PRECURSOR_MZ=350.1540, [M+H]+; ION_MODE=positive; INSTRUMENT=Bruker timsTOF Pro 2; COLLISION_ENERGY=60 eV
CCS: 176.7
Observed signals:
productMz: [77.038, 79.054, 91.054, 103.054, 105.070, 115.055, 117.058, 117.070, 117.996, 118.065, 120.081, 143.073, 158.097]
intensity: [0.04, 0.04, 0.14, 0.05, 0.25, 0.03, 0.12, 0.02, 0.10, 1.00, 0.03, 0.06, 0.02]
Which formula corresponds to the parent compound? C17H23N3O3S. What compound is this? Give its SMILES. Cc1noc(C)c1S(=O)(=O)NCc1ccccc1CN1CCCC1. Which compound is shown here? 3,5-dimethyl-N-({2-[(pyrrolidin-1-yl)methyl]phenyl}methyl)-1,2-oxazole-4-sulfonamide.
